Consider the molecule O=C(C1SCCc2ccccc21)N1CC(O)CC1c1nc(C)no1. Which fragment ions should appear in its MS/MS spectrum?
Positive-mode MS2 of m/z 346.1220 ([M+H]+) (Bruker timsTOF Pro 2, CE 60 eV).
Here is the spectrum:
**> 30 %** 115.055 [C9H7+]	149.043 [C9H9S+]
**5–30 %** 86.061 [C4H8NO+]	91.055 [C7H7+]	116.062 [C9H8+]	134.020 [C8H6S+]	135.082
**≤ 5 %** 68.050 [C4H6N+]
Collision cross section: 174.5
